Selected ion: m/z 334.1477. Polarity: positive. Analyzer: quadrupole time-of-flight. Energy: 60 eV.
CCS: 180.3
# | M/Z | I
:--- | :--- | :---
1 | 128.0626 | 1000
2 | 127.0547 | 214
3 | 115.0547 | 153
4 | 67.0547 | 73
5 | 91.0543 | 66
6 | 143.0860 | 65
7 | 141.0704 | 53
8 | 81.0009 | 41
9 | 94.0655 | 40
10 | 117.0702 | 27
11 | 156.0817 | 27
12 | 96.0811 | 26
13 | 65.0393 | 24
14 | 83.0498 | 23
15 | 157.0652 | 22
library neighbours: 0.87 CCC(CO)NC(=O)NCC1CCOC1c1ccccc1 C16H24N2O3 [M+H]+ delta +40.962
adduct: [M+H]+
neutral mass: 333.1399
formula: C18H23NO3S
fragments: 128.0626 C10H8+, 127.0547 C10H7+, 115.0547 C9H7+
groups: amide; sulfone; benzene ring
smiles: CS(=O)(=O)CC1(CC(=O)N2CC=C(c3ccccc3)CC2)CC1
